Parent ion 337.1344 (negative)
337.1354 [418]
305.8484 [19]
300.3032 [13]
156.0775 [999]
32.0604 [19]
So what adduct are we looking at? [M-H]-. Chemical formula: C15H22N4O3S. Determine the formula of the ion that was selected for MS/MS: C15H21N4O3S-. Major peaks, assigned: 156.0775 C6H10N3O2-. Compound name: 1-[1-(2,5-dimethylthiophen-3-yl)ethyl]-3-[3-(2,5-dioxoimidazolidin-1-yl)propyl]urea. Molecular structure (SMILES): Cc1cc(C(C)NC(=O)NCCCN2C(=O)CNC2=O)c(C)s1. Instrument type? Bruker timsTOF Pro 2. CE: 20 eV. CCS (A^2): 186.2.
